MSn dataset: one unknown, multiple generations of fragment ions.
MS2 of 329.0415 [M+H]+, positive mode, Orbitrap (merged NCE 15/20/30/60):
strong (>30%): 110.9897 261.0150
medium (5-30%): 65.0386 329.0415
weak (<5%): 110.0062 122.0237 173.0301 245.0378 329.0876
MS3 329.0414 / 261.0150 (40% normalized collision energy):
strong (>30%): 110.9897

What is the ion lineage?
C16H13N2O2S2+, minus C4H4O gives C12H9N2OS2+
1. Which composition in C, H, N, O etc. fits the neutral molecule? C16H12N2O2S2
2. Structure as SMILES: O=C(c1cccs1)N1N=C(c2cccs2)CC1c1ccco1
